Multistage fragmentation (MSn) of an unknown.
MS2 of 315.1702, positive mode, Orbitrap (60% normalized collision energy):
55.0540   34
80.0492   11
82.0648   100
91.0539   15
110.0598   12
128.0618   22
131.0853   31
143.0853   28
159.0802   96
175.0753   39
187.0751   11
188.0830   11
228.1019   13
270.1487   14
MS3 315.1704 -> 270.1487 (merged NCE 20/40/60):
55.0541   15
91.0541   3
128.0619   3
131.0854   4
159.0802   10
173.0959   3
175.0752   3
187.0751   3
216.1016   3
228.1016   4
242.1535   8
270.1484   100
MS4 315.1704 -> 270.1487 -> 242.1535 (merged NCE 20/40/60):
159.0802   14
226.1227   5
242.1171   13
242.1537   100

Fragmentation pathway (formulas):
C18H23N2O3+ -(CH3NO)-> C17H20NO2+ -(CO)-> C16H20NO+
- which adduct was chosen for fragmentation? [M+H]+
- Formula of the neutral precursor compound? C18H22N2O3
- Classification: Phenylpropanoids and polyketides > Coumarins and derivatives
- Assigned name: 1-[(7,8-dimethyl-2-oxochromen-4-yl)methyl]piperidine-4-carboxamide
- SMILES: Cc1ccc2c(CN3CCC(C(N)=O)CC3)cc(=O)oc2c1C
